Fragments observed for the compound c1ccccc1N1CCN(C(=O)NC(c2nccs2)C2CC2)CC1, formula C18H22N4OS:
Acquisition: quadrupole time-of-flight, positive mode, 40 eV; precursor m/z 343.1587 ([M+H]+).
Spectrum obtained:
138.0379 (100) C7H8NS+; 163.1239 (29) C10H15N2+; 136.0226 (28) C7H6NS+; 123.0144 (18) C6H5NS+; 120.0813 (13) C8H10N+; 189.1030 (4) C11H13N2O+; 181.0438 (2) C8H9N2OS+; 98.0066 (2) C4H4NS+
CCS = 186.4
